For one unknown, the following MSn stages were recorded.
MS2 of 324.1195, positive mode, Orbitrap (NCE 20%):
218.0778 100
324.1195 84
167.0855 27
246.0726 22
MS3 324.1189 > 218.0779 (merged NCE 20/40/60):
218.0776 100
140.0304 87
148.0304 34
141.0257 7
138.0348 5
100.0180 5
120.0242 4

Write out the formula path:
C20H16F2NO+ -(C7H6O)-> C13H10F2N+
By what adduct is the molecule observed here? [M+H]+. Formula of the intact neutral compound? C20H15F2NO. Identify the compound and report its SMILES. c1ccccc1C(C(=O)Nc1c(F)cccc1F)c1ccccc1.
